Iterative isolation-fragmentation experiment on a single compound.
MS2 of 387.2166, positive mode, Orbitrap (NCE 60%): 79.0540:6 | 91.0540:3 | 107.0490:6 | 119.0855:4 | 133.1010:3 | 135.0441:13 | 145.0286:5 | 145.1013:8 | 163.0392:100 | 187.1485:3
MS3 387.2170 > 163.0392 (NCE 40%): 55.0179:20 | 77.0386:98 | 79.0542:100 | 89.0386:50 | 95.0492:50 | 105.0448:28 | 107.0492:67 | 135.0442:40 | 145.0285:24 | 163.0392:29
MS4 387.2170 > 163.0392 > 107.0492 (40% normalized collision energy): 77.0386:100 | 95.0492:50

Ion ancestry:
C23H31O5+ -(C14H24O2)-> C9H7O3+ -(C2O2)-> C7H7O+
Question: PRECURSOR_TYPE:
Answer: [M+H-H2O]+
Question: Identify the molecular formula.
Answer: C23H32O6
Question: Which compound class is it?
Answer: Lipids and lipid-like molecules > Fatty Acyls > Fatty acid esters
Question: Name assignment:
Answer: Ustusoic acid A
Question: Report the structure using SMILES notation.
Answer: C(=O)(C=CC=CC=CC)OC1C=C(CO)C(O)(C(=O)O)C2(C)CCCC(C)(C)C12
Question: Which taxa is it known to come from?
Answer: Aspergillus ustus
